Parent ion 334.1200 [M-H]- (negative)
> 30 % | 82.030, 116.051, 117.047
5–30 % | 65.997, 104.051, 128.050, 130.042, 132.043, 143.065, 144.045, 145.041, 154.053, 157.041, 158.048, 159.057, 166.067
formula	C19H17N3O3
smiles	Cc1onc(-c2ccccn2)c1C(=O)NC1c2ccccc2CC1O
instrument	Bruker timsTOF Pro 2
collision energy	60 eV
ccs	178.2
